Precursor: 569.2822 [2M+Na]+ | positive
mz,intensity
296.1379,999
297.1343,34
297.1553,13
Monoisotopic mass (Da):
273.1477
Formula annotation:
C15H19N3O2
Instrument:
Bruker timsTOF Pro 2
Which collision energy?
stepped 20/40/60 eV
CCS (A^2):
242.8
